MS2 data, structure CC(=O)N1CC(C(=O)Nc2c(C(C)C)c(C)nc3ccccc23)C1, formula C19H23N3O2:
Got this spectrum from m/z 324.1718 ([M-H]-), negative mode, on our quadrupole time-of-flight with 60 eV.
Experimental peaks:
(253.134 | 0.21) (C16H17N2O-)
(235.127 | 0.21) (C16H15N2-)
(233.108 | 0.16) (C16H13N2-)
(223.086 | 0.07)
(221.109 | 0.09) (C15H13N2-)
(220.101 | 0.36) (C15H12N2-)
(219.093 | 1.00) (C15H11N2-)
(218.084 | 0.08) (C15H10N2-)
(210.081 | 0.12) (C13H10N2O-)
(209.071 | 0.10) (C13H9N2O-)
(207.094 | 0.12) (C14H11N2-)
(200.108 | 0.11)
(199.125 | 0.70) (C13H15N2-)
(197.028 | 0.17)
(197.024 | 0.09)
(196.064 | 0.08) (C12H8N2O-)
(195.094 | 0.29) (C13H11N2-)
(183.093 | 0.64) (C12H11N2-)
(181.078 | 0.15) (C12H9N2-)
(98.061 | 0.16) (C5H8NO-)
